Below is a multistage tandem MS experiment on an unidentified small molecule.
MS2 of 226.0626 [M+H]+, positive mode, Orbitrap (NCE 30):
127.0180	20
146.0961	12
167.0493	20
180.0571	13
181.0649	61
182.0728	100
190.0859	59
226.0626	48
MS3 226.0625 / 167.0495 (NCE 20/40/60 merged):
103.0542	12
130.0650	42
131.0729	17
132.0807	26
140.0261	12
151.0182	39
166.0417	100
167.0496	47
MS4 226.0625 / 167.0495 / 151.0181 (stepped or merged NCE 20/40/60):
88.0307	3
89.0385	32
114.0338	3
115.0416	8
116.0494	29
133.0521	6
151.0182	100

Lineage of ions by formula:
C11H13ClNO2+, minus C2H3O2 gives C9H10ClN+, minus CH4 gives C8H6ClN+
From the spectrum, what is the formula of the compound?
C11H12ClNO2
2D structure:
CC1(C)C(C(=O)O)C1c1ccncc1Cl
